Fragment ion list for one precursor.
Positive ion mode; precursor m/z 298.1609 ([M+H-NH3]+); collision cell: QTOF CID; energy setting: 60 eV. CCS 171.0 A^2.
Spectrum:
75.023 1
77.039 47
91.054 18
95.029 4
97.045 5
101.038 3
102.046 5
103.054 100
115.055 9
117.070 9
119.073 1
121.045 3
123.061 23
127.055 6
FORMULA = C19H23FN2O
GROUPS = amide; primary amine; benzene ring; aryl fluoride
SMILES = CC(c1ccc(F)cc1)N(C)C(=O)CCC(N)c1ccccc1
